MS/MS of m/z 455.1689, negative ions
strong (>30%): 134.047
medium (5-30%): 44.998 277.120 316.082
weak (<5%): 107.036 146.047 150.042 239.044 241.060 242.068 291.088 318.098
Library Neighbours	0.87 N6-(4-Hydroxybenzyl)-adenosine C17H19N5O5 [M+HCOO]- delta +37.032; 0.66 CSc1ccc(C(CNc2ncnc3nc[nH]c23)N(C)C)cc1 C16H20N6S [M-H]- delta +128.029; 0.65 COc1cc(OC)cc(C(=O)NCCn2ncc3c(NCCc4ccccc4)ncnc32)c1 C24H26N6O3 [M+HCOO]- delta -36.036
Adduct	[M+HCOO]-
Candidate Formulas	C20H22N6O4 (+1.1 ppm), C17H26ClF3N4O2 (+2.6 ppm), C12H26N8O6S (+2.7 ppm), C14H23N10O3P (+3.6 ppm); 71 CHNOPSFCl formulas within 5 ppm
Formula	C20H22N6O4
Fragments	134.047 C5H4N5-
Name	A2AR-agonist-1
Smiles	OCC1OC(n2cnc3c(NCCc4c[nH]c5ccccc45)ncnc32)C(O)C1O
Instrument	Orbitrap ID-X
Collision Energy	60% (normalized)
